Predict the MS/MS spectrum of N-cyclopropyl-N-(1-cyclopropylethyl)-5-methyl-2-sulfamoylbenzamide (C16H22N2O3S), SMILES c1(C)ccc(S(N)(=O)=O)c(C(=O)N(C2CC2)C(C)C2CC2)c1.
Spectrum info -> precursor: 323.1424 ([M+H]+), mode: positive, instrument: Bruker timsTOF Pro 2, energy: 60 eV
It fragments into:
(77.0390, 19)
(89.0388, 100)
(96.0030, 11)
(97.0111, 12)
(105.0339, 28)
(106.9951, 9)
(117.0342, 32)
(122.9900, 14)
(123.9981, 27)
(134.9905, 51)
(151.9933, 83)
(180.9958, 8)
Collision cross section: 176.3
